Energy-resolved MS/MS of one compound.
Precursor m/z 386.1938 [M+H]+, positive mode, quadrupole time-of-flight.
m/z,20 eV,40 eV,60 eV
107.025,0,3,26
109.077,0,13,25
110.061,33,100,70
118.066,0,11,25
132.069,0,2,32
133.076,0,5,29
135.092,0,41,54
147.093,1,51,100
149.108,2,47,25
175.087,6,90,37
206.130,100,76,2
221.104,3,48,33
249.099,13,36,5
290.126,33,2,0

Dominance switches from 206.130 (C11H16N3O+) to 147.093 (C9H11N2+) across the collision energy range.
Q: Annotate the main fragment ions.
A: 290.126 C13H16N5O3+, 249.099 C11H13N4O3+, 221.104 C10H13N4O2+, 206.130 C11H16N3O+, 175.087 C10H11N2O+, 149.108 C9H13N2+, 147.093 C9H11N2+, 135.092 C8H11N2+
Q: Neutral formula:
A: C18H23N7O3
Q: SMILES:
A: Cc1c(C2C(CNc3c(C#N)c(=O)n(C)c(=O)n3C)CC(=O)N2C)cnn1C
